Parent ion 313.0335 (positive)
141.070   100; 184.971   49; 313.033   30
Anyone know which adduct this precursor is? [M+H]+. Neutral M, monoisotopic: 312.0262. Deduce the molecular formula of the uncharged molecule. C16H13BrN2. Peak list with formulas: 184.971 C6H6BrN2+; 141.070 C11H9+. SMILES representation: Brc1ccc(NCc2cccc3ccccc23)nc1. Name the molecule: N-(5-bromo-2-pyridinyl)-N-(1-naphthylmethyl)amine. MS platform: Orbitrap ID-X. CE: NCE 20%.
